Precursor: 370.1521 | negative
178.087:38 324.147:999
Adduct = [M+HCOO]-
Candidate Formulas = C17H19N5O2 (+0.1 ppm), C13H24FNO7 (+0.7 ppm), C11H25Cl2N7 (-2.9 ppm); 15 CHNOPSFCl formulas within 5 ppm
Formula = C17H19N5O2
Smiles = COc1ccc(NC(=O)CCNc2cnc3cnccn23)c(C)c1
Name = 3-({IMIDAZO[1,2-A]PYRAZIN-3-YL}AMINO)-N-(4-METHOXY-2-METHYLPHENYL)PROPANAMIDE
Instrument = Orbitrap ID-X
Collision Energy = 15% (normalized)
